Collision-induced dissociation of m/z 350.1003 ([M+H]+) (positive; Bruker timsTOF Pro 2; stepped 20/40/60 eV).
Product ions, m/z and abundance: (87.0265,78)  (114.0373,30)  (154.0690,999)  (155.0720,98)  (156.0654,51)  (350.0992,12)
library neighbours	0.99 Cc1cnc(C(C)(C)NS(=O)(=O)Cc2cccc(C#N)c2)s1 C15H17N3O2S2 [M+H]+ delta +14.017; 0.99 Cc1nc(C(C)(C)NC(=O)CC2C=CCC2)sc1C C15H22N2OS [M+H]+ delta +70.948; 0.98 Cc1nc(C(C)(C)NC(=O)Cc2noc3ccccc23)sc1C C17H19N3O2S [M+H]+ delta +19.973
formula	C16H19N3O2S2
rdbe	9
smiles	Cc1nc(C(C)(C)NS(=O)(=O)Cc2cccc(C#N)c2)sc1C
name	1-(3-cyanophenyl)-N-[2-(4,5-dimethyl-1,3-thiazol-2-yl)propan-2-yl]methanesulfonamide
